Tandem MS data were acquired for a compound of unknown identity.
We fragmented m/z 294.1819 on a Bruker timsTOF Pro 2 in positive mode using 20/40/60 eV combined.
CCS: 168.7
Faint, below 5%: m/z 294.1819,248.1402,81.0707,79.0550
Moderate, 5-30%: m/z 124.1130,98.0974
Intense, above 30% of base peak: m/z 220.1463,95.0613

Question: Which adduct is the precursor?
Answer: [M+H]+
Question: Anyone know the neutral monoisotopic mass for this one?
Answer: 293.1739
Question: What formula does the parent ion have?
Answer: C15H24N3O3+
Question: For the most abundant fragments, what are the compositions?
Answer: 220.1463 C12H18N3O+, 124.1130 C8H14N+, 98.0974 C6H12N+, 95.0613 C5H7N2+, 81.0707 C6H9+
Question: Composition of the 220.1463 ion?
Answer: C12H18N3O+
Question: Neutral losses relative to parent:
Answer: C3H6O2 (C3H6O2 (methyl acetate or propionic acid)) to 220.1463
Question: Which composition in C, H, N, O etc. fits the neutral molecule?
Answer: C15H23N3O3
Question: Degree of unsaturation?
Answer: 6
Question: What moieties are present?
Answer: ester, amide, pyrazole
Question: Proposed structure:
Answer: n1cccn1C(C)C(=O)NC1(C(=O)OCC)CCCCC1
